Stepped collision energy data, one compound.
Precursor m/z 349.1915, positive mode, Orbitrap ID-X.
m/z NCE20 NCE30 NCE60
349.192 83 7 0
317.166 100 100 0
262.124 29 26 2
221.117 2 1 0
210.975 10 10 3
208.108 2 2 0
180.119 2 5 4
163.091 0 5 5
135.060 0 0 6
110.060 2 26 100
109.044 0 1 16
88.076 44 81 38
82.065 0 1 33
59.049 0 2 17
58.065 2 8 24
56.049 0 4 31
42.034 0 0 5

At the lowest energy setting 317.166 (C18H22FN2O2+) is the base peak; at the highest, 110.060 (C6H8NO+) is.
- Which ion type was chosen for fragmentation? [M+H]+
- What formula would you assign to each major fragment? 317.166 C18H22FN2O2+; 262.124 C15H17FNO2+; 110.060 C6H8NO+; 109.044 C7H6F+; 88.076 C4H10NO+; 82.065 C5H8N+; 59.049 C3H7O+; 58.065 C3H8N+
- Molecular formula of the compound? C19H25FN2O3
- What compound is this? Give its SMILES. COCCN1CC(C(=O)N2CCCC2Cc2cccc(F)c2)CC1=O
